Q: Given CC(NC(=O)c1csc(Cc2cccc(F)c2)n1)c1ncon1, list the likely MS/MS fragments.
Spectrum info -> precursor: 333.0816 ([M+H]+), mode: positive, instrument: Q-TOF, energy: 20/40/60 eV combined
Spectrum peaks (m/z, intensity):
109.045	207	C7H6F+
152.010	502
154.005	24
165.017	27
191.020	34	C10H6FNS+
192.028	41	C10H7FNS+
219.039	65	C11H8FN2S+
220.023	999	C11H7FNOS+
222.020	56	C8H6N4O2S+
263.065	227	C13H12FN2OS+
272.065	27
333.081	168	C15H14FN4O2S+
